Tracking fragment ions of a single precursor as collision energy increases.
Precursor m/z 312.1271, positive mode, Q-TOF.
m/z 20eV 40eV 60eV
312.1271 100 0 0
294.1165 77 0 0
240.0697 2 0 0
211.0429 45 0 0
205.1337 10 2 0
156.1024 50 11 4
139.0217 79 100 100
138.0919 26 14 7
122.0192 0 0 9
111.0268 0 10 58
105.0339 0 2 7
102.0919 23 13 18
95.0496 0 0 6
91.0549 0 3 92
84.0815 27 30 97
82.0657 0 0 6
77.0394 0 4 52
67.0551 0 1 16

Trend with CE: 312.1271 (C15H22NO4S+) dominant early, 139.0217 (C7H7OS+) dominant late.
How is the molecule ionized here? [M+H]+
Which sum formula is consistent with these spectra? C15H21NO4S
Structure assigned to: 1-(4-hydroxypiperidin-1-yl)-3-(4-methylbenzenesulfonyl)propan-1-one
SMILES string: S(=O)(=O)(CCC(=O)N1CCC(O)CC1)c1ccc(C)cc1
